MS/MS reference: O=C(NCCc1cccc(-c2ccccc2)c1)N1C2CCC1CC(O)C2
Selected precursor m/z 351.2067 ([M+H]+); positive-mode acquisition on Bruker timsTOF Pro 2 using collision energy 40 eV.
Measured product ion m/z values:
strong (>30%): 93.070 [C7H9+] 128.108 [C7H14NO+]
medium (5-30%): 77.039 [C6H5+] 84.081 [C5H10N+] 91.055 [C7H7+] 112.076 [C6H10NO+] 136.077 [C8H10NO+] 181.102 [C14H13+]
